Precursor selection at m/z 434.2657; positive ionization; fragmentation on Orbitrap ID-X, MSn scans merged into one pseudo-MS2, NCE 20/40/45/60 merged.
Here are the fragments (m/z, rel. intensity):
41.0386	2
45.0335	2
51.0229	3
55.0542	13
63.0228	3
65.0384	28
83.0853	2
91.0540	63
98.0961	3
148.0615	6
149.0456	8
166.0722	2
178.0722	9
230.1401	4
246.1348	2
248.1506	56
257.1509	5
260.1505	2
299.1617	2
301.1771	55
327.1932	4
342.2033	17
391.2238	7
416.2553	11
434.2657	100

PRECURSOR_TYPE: [M+H]+. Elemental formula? C24H31N7O. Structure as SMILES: CC1CCN(c2nc(C(=O)N3CCN(Cc4ccccc4)CC3)nc3c2cnn3C)CC1.
